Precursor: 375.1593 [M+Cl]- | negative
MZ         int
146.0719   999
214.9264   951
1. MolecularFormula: C19H24N4O2
2. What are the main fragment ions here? 146.0719 C8H8N3-
3. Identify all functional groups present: urea, pyridine, imidazole
4. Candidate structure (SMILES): O1CCC2C(NC(=O)Nc3cc(C)c4nccn4c3)C3(CCCC3)C12
5. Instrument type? Orbitrap ID-X
6. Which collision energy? NCE 60
